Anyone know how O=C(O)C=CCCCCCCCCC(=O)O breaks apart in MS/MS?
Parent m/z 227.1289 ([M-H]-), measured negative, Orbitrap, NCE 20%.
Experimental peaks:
strong (>30%): 183.1387
medium (5-30%): 165.1282 227.1286
